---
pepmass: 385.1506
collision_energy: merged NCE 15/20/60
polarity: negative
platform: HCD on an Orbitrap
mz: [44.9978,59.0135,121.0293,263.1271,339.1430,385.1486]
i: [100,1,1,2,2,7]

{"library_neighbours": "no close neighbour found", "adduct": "[M+HCOO]-", "candidate_formulas": "C17H24O7 (+0.6 ppm), C10H24N6O5S (-1.4 ppm), C14H16N10O (+4.5 ppm); 26 CHNOPSFCl formulas within 5 ppm", "formula": "C17H24O7", "class": "Sesquiterpenoids", "np_class": "Terpenoids > Sesquiterpenoids > Trichothecane sesquiterpenoids", "smiles": "CC(=O)OC1C(O)C2OC3C=C(C)C(O)CC3(CO)C1(C)C21CO1", "name": "HNK31T59RQ", "reported_from": "Gibberella tricincta, Fusarium sporotrichioides"}
